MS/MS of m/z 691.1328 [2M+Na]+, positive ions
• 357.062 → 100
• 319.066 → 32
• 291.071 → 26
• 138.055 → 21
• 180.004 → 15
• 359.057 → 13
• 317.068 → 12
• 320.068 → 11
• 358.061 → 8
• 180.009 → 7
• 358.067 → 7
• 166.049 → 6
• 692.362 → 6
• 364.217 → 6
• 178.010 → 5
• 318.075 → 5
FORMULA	C16H15ClN2O4
SMILES	c1ccc(Cl)cc1-c1cc(C(=O)N2CCCC(C(=O)O)C2)on1
INSTRUMENT	Bruker timsTOF Pro 2
COLLISION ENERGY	60 eV
CCS	252.2
